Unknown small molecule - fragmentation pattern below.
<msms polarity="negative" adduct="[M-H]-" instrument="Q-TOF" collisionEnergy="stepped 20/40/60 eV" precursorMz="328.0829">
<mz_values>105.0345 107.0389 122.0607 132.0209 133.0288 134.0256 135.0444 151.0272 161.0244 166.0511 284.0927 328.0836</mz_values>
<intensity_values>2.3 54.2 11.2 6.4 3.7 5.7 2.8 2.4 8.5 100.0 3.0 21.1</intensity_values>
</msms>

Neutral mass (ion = [M-H]-): 328.0829 + 1.0073 = 329.0902 Da.
Of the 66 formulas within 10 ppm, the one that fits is C17H15NO6 (+0.7 ppm, RDBE 11).
The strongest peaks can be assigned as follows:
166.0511 C8H8NO3-, loss of C9H6O3
161.0244 C9H5O3-, loss of C8H9NO3
132.0209 C8H4O2-, loss of C9H10NO4
122.0607 C7H8NO-, loss of C10H6O5
107.0389 C6H5NO-, loss of C11H9O5
For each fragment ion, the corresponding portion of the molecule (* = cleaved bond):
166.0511 *Nc1ccc(OC)cc1C(=O)O
161.0244 *C(=O)Cc1ccc2c(c1)OCO2
132.0209 *C(=O)c1cc(OC)ccc1*
122.0607 *Nc1ccc(OC)cc1*
Best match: COc1ccc(NC(=O)Cc2ccc3c(c2)OCO3)c(C(=O)O)c1 [C17H15NO6]
